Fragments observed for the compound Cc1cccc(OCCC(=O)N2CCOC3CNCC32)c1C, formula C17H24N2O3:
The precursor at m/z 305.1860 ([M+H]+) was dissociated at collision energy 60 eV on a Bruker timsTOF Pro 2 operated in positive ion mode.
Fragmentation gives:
68.0513[29] C4H6N+
77.0397[268] C6H5+
79.0551[282] C6H7+
86.0613[25] C4H8NO+
91.0548[68] C7H7+
94.0657[62] C6H8N+
98.0607[82] C5H8NO+
100.0771[49] C5H10NO+
103.0550[183] C8H7+
105.0708[1000] C8H9+
107.0863[50] C8H11+
112.0769[116] C6H10NO+
121.0768[37] C7H9N2+
123.0813[47] C8H11O+
129.1036[139] C6H13N2O+
135.0812[86] C9H11O+
CCS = 170.2
